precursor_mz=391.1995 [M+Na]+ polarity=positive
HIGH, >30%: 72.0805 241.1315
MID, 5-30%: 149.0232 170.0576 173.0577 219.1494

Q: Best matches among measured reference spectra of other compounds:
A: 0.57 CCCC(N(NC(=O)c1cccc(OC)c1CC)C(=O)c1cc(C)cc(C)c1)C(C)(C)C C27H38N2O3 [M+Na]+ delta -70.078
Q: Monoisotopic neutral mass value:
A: 368.2100
Q: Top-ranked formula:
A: C22H28N2O3
Q: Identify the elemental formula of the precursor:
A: C22H28N2NaO3+
Q: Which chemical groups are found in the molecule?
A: amide; methoxy; benzene ring
Q: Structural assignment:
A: COc1cccc(C(=O)NN(C(=O)c2cc(C)cc(C)c2)C(C)(C)C)c1C
Q: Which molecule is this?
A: Methoxyfenozide
Q: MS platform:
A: Orbitrap ID-X
Q: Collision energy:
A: NCE 30%
